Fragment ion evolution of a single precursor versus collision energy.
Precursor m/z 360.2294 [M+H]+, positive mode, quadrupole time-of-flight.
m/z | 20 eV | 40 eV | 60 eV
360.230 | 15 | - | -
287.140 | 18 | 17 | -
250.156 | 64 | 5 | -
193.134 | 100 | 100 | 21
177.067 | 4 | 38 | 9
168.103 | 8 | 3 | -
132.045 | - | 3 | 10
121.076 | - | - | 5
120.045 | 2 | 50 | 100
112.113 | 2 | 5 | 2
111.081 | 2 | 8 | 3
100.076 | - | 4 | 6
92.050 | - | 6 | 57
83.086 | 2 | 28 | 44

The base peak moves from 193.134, C11H17N2O+, at the lowest energy to 120.045, C7H6NO+, at the highest.
Q: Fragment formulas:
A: 287.140 C16H19N2O3+, 250.156 C13H20N3O2+, 193.134 C11H17N2O+, 177.067 C9H9N2O2+, 120.045 C7H6NO+, 92.050 C6H6N+, 83.086 C6H11+
Q: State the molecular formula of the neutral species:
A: C20H29N3O3
Q: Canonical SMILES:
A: CCN(CC)C(=O)c1cccc(NC(=O)CNC(=O)C2CCCCC2)c1
